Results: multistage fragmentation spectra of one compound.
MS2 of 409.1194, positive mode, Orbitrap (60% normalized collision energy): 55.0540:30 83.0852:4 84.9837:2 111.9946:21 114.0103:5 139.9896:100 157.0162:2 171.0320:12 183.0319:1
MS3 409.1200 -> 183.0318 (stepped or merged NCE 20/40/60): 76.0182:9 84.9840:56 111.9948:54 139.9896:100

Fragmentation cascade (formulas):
C19H23Cl2N4O2+ -(C11H15ClN2O)-> C8H8ClN2O+
{"adduct": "[M+H]+", "formula": "C19H22Cl2N4O2", "smiles": "CC(C)CC(CN(C)C(=O)c1ccncc1Cl)NC(=O)c1ccncc1Cl"}
